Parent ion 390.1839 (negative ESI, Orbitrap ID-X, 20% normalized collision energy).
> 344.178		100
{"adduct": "[M+HCOO]-", "formula": "C19H24FN3O2", "groups": "amide; benzene ring; aryl fluoride", "smiles": "CC(C)CC(C(=O)Nc1ccc(F)c(C(=O)N(C)C)c1)n1cccc1", "name": "2-fluoro-N,N-dimethyl-5-{[4-methyl-2-(1H-pyrrol-1-yl)pentanoyl]amino}benzamide"}
